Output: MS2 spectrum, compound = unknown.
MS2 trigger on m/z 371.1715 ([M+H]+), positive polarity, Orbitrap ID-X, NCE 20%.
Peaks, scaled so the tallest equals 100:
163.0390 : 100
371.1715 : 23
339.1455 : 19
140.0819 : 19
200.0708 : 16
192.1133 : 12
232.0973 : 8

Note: [M+H]+ assumed; M = 371.1715 - 1.0073 = 370.1642 Da.
Mass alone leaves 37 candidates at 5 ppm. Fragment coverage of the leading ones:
C10H24FN8O4P 0.0 ppm, 93%
C19H22N4O4 +0.3 ppm, 100%
C12H22N10O2S -1.5 ppm, 100%
C14H23ClN8O2 +2.6 ppm, 91%
C13H23N8O3P +3.1 ppm, 100%
Equal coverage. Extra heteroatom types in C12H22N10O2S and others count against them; C19H22N4O4 stands (+0.3 ppm, RDBE 11).
Fragment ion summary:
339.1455 C18H19N4O3+, loss of methanol (CH4O)
232.0973 C13H14NO3+, loss of C6H9N3O
200.0708 C12H10NO2+, loss of C7H13N3O2
192.1133 C10H14N3O+, loss of C9H9NO3
163.0390 C9H7O3+, loss of C10H16N4O
140.0819 C6H10N3O+, loss of C13H13NO3
Likely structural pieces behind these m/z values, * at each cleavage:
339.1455 *C(=O)c1ccccc1C(=O)N1CCC(Oc2ccc(N(C)C)nn2)C1
232.0973 *C1CCN(C(=O)c2ccccc2C(=O)OC)C1
200.0708 *C(=O)c1ccccc1C(=O)N1CCC(*)C1
192.1133 *CCC(C*)Oc1ccc(N(C)C)nn1
Final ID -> COC(=O)c1ccccc1C(=O)N1CCC(Oc2ccc(N(C)C)nn2)C1 | C19H22N4O4
